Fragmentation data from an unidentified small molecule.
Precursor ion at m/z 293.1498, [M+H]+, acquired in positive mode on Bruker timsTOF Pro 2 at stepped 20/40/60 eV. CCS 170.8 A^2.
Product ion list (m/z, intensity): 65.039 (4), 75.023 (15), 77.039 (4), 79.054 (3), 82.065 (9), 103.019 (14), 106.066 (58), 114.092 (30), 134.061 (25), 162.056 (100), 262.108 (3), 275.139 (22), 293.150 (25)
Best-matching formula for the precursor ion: C15H21N2O4+
Determine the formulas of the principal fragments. 275.139 C15H19N2O3+; 162.056 C9H8NO2+; 134.061 C8H8NO+; 114.092 C6H12NO+; 106.066 C7H8N+; 103.019 C7H3O+; 82.065 C5H8N+; 75.023 C6H3+
Determine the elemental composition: C15H20N2O4
Number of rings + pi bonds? 7
Write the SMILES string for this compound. CNC(=O)c1cccc(C(=O)N2CC(OC)CC2CO)c1
